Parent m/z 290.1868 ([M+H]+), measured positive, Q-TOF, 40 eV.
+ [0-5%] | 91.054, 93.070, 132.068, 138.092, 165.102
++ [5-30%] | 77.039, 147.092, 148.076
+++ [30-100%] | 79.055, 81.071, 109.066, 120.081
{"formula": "C16H23N3O2", "smiles": "CC(C)c1ccc(C(=O)NC2CCCCC2C(N)=O)nc1"}
